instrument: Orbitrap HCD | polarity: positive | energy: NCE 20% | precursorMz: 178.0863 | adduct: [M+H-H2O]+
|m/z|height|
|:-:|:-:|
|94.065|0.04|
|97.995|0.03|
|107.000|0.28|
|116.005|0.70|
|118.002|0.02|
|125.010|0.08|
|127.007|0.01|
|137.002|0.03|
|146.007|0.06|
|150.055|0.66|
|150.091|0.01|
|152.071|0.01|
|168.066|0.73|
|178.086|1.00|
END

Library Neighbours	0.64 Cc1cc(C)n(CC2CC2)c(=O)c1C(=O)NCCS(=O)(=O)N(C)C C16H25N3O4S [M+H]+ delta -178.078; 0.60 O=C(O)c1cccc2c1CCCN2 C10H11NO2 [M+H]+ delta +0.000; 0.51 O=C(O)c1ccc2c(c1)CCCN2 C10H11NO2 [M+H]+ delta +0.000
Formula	C10H13NO3
Fragments	150.055 C8H8NO2+, 94.065 C6H8N+
Smiles	CCn1c(C)cc(C)c(C(=O)O)c1=O
